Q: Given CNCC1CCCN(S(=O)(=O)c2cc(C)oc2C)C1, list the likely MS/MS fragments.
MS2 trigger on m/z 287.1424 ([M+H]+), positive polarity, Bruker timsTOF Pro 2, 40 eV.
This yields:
strong (>30%): 159.012 [C6H7O3S+] 111.045
medium (5-30%): 82.066 [C5H8N+] 95.050 [C6H7O+] 96.081 [C6H10N+] 98.097 [C6H12N+] 202.054 [C8H12NO3S+] 256.101 [C12H18NO3S+] 84.082 [C5H10N+] 97.089 [C6H11N+] 117.001 [C4H5O2S+]
weak (<5%): 287.143 [C13H23N2O3S+] 143.016 [C6H7O2S+]
Ion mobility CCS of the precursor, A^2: 165.3
